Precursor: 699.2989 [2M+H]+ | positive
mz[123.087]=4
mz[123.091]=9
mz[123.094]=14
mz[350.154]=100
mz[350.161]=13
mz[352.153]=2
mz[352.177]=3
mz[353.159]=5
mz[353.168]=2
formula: C17H23N3O3S
smiles: CCOc1ccc(S(=O)(=O)NCc2cnn3c2CCCC3)cc1C
name: 4-ethoxy-3-methyl-N-({4H,5H,6H,7H-pyrazolo[1,5-a]pyridin-3-yl}methyl)benzene-1-sulfonamide
instrument: Bruker timsTOF Pro 2
collision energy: 40 eV
ccs: 270.4
